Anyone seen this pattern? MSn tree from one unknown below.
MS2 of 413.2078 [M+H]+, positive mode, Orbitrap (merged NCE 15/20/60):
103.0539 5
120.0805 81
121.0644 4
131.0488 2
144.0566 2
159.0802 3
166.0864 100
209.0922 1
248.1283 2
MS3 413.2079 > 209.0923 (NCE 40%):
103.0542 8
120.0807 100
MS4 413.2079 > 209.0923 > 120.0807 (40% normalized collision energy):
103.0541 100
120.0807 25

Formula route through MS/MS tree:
C23H29N2O5+ -(C13H16O2)-> C10H13N2O3+ -(C2H3NO3)-> C8H10N+
Write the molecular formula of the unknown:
C23H28N2O5
In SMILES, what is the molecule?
COc1ccc(C2(CNC(=O)NC(Cc3ccccc3)C(=O)O)CCOCC2)cc1
